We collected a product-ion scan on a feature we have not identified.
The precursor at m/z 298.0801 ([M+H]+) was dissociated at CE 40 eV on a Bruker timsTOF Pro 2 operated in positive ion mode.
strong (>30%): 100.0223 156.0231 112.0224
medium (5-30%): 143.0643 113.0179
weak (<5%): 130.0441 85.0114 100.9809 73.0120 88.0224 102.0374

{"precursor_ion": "C11H16N5OS2+", "formula": "C11H15N5OS2", "groups": "urea, thiazole", "smiles": "CCc1nnc(NC(=O)N(C)Cc2scnc2C)s1"}
